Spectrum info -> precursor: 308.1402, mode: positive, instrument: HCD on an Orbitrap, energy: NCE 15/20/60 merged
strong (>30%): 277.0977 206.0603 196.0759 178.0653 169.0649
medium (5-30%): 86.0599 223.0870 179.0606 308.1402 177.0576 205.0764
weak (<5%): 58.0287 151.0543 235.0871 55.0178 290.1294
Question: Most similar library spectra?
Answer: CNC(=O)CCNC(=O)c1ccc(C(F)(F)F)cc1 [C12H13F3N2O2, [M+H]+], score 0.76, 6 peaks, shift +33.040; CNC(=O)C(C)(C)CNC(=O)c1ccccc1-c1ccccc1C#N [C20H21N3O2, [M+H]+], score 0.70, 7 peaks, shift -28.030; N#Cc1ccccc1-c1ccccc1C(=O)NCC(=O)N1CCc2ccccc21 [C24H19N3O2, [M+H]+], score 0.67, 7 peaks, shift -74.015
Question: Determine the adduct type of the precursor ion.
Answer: [M+H]+
Question: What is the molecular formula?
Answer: C18H17N3O2
Question: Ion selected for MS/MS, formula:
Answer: C18H18N3O2+
Question: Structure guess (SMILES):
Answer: c1(-c2ccccc2C(=O)NCCC(=O)NC)ccccc1C#N
